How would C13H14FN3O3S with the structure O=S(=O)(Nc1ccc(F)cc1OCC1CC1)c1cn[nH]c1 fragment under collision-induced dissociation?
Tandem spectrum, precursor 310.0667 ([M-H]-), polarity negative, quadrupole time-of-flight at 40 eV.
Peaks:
**intense [over 30%]** 129.985
**moderate [5 to 30%]** 66.023,82.017
CCS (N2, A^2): 161.2
